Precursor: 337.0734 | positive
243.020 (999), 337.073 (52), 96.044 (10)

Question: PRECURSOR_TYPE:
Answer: [M+H]+
Question: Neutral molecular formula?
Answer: C19H13ClN2O2
Question: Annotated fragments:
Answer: 243.020 C14H8ClO2+
Question: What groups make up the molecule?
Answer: amide; ketone; benzene ring; pyridine; aryl chloride
Question: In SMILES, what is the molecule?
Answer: O=C(Nc1ccncc1)c1ccccc1C(=O)c1ccc(Cl)cc1
Question: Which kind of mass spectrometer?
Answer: Orbitrap ID-X
Question: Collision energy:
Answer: NCE 30
